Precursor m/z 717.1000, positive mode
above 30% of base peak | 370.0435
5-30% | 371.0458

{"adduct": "[2M+Na]+", "formula": "C13H12F3N3O3S", "rdbe": "8", "instrument": "Bruker timsTOF Pro 2", "collision_energy": "40 eV", "ccs": "241.2"}
